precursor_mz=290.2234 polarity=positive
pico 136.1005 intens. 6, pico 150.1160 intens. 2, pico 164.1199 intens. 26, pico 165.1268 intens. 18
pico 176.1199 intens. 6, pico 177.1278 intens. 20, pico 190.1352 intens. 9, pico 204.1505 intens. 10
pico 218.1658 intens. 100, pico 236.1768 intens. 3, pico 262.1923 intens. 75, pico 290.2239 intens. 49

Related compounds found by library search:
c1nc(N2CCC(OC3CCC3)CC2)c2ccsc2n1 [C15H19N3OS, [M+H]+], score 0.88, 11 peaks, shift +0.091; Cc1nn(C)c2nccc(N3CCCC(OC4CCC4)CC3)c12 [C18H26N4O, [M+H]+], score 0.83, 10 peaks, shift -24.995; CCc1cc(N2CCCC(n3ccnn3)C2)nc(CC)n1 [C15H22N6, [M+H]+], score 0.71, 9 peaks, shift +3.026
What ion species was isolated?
[M+H]+
Exact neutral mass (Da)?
289.2154
Candidate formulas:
C14H28FN3O2 (-1.5 ppm), C17H27N3O (+2.5 ppm), C16H32ClNO (-3.9 ppm), C10H24FN9 (+7.8 ppm), C14H31N3OS (-9.2 ppm); 6 CHNOPSFCl formulas within 10 ppm
Deduce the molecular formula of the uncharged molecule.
C17H27N3O
Ring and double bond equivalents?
6
Moieties:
piperidine, pyrimidine
Chemical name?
4-(4-cyclobutoxypiperidin-1-yl)-2,6-diethylpyrimidine
Any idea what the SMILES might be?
CCc1cc(N2CCC(OC3CCC3)CC2)nc(CC)n1
Instrument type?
Bruker timsTOF Pro 2
Which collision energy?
40 eV
CCS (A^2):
179.1
